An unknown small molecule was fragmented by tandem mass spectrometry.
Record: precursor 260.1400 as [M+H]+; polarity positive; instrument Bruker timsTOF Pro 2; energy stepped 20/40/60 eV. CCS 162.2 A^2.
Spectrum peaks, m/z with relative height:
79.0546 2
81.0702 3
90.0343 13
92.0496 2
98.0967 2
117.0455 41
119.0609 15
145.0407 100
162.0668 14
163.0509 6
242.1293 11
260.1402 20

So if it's [M+H]+, the molecule itself is 260.1400 - 1.0073 = 259.1327 Da.
Got 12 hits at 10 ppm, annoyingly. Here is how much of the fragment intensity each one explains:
C6H19ClFN7O +1.4 ppm, 54%
C14H17N3O2 +2.5 ppm, 100%
C9H18ClN7 +5.8 ppm, 61%
C7H14FN9O +8.4 ppm, 77%
Fragment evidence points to C14H17N3O2; deviation +2.5 ppm, 8 rings plus double bonds.
Fragment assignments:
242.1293 C14H16N3O+, loss of water (H2O)
162.0668 C8H8N3O+, loss of C6H10O
145.0407 C8H5N2O+, loss of C6H13NO
119.0609 C7H7N2+, loss of C7H11NO2
117.0455 C7H5N2+, loss of C7H13NO2
81.0702 C6H9+, loss of C8H9N3O2
These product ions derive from O=C(NC1CCCC(O)C1)c1ccc2[nH]cnc2c1, molecular formula C14H17N3O2.
